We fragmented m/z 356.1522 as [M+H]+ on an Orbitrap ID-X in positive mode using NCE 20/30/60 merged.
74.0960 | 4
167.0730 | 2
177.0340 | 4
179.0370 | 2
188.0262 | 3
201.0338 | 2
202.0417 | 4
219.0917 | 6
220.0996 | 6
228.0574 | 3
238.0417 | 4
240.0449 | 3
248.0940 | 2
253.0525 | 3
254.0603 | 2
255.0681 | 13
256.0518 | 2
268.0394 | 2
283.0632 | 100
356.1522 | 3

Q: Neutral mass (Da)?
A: 355.1451
Q: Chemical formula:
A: C20H22ClN3O
Q: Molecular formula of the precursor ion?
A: C20H23ClN3O+
Q: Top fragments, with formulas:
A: 283.0632 C16H12ClN2O+, 255.0681 C15H12ClN2+, 238.0417 C15H9ClN+, 220.0996 C15H12N2+, 219.0917 C15H11N2+, 74.0960 C4H12N+
Q: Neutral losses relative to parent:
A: C4H11N (diethylamine) to 283.0632
Q: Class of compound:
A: Aminoquinolines and derivatives
Q: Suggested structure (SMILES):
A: c1cc2c(Nc3ccc(O)c(CN(CC)CC)c3)ccnc2cc1Cl
Q: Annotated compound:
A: amodiaquine
